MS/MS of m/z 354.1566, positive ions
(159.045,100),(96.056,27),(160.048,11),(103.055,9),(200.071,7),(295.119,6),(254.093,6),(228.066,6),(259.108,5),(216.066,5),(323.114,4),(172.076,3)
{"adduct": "[M+H]+", "formula": "C18H19N5O3", "fragments": "295.119 C16H15N4O2+; 200.071 C12H10NO2+; 159.045 C10H7O2+; 103.055 C8H7+; 96.056 C4H6N3+", "smiles": "O=C(c1cc2cccc(C)c2o1)N1Cc2nnc(C)n2CC1C(=O)NC", "instrument": "Bruker timsTOF Pro 2", "collision_energy": "40 eV", "ccs": "186.7"}
